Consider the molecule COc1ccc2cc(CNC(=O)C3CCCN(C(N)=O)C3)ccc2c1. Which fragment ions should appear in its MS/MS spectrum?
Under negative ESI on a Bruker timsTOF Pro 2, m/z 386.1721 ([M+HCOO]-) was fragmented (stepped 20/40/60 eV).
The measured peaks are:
> 30 %: 297.1605 [C18H21N2O2-]. 5–30 %: 170.0615 [C11H8NO-] / 340.1665 [C19H22N3O3-]. ≤ 5 %: 228.1042 [C14H14NO2-] / 156.0582 / 281.1303 [C17H17N2O2-].
CCS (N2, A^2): 199.8
